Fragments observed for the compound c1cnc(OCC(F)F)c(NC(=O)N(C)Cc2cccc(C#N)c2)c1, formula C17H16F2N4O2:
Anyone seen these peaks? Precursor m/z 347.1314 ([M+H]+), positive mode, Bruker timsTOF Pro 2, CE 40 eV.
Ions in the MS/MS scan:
> 91.029 [3] C5H3N2+
> 92.037 [2] C5H4N2+
> 109.040 [3]
> 116.050 [20]
> 119.025 [15]
> 136.027 [50] C6H4N2O2+
> 137.035 [41] C6H5N2O2+
> 181.041 [21] C8H6FN2O2+
> 201.048 [100] C8H7F2N2O2+
Collision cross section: 174.9
